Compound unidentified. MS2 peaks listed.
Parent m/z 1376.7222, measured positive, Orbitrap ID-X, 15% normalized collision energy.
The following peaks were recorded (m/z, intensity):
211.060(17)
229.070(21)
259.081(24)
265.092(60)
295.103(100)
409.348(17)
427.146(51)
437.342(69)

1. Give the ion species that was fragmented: [M+NH4]+
2. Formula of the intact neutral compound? C67H106O28
3. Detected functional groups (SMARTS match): carboxylic acid; ester; alcohol; glycoside
4. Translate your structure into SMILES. C=CC(C)(O)CCC=C(C)C(=O)OC1CC2(C(=O)O)CCC3(C)C(=CCC4C5(C)CCC(OC6OC(COC7OCC(O)C(O)C7O)C(O)C(OC7OCC(O)C(O)C7O)C6OC6OC(CO)C(O)C(O)C6OC6OCC(O)C(O)C6O)C(C)(C)C5CCC43C)C2CC1(C)C
